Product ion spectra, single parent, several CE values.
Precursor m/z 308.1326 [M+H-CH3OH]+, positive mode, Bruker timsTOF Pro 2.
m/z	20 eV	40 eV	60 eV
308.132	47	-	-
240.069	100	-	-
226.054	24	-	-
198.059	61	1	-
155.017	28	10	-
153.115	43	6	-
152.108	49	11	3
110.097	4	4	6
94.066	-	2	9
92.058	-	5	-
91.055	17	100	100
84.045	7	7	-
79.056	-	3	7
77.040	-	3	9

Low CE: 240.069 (C11H14NO3S+) most intense. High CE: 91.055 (C7H7+) most intense.
Formula: C17H25NO4S
Smiles: COC1CCCC1C1COCCN1S(=O)(=O)c1ccccc1C
Name: 3-(2-methoxycyclopentyl)-4-(2-methylbenzenesulfonyl)morpholine
